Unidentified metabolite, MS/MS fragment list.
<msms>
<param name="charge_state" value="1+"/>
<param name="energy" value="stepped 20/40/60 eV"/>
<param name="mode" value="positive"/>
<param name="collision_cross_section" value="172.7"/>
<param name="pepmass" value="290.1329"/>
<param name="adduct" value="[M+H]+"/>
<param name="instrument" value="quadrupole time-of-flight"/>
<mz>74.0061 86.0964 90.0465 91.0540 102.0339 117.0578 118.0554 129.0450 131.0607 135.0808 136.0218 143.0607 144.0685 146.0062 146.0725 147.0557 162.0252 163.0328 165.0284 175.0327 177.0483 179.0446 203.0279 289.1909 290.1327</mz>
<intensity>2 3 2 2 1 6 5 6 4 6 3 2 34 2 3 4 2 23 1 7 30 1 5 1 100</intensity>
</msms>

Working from [M+H]+: M = 290.1329 - 1.0073 = 289.1256 Da.
10 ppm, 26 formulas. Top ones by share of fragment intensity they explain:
C9H18F3N3O4 +2.4 ppm, 49%
C15H19N3OS +2.6 ppm, 91%
C8H16FN9S +7.9 ppm, 78%
Looks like C15H19N3OS is the answer: fragments fit, +2.6 ppm, RDBE 8.
Assigned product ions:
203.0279 C10H7N2OS+, loss of C5H13N
177.0483 C9H9N2S+, loss of C6H11NO
175.0327 C9H7N2S+, loss of C6H13NO
163.0328 C8H7N2S+, loss of C7H13NO
129.0450 C8H5N2+, loss of C7H15NOS
Substructure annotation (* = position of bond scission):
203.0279 *C(=O)CSc1ncnc2ccccc12
177.0483 *CSc1ncnc2ccccc12
175.0327 *CSc1ncnc2ccccc12
163.0328 *Sc1ncnc2ccccc12
Formula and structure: C15H19N3OS; CC(C)C(C)NC(=O)CSc1ncnc2ccccc12
